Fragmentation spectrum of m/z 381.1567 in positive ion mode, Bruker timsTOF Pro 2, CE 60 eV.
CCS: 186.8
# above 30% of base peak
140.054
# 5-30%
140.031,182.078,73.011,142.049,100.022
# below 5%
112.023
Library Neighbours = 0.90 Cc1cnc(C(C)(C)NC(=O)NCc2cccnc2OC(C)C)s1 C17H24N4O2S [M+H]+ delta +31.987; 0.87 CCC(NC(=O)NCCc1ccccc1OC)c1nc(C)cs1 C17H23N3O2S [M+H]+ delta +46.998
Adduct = [M+H]+
Candidate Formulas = C18H22F2N4OS (+3.1 ppm), C14H21N8O3P (+5.3 ppm), C19H24O8 (+6.1 ppm), C15H18F2N8O2 (-7.0 ppm); 108 CHNOPSFCl formulas within 10 ppm
Formula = C18H22F2N4OS
Precursor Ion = C18H23F2N4OS+
Fragments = 182.078 C10H10F2N+; 140.031 C7H4F2N+
Rdbe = 9
Smiles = Cc1csc(C(C)(C)NC(=O)NC2CCN(c3c(F)cccc3F)C2)n1
